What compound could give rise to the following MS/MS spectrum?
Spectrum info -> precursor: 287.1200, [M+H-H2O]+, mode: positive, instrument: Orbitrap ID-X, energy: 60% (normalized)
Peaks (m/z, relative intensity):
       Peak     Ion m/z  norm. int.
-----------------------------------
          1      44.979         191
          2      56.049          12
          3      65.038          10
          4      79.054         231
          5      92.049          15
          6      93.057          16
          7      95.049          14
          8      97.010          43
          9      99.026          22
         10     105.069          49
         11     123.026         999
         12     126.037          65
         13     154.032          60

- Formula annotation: C16H20N2O2S
- Substructure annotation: alcohol; urea; benzene ring; thiophene
- Report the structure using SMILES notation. O=C(NCCc1ccccc1)NCCC(O)c1ccsc1
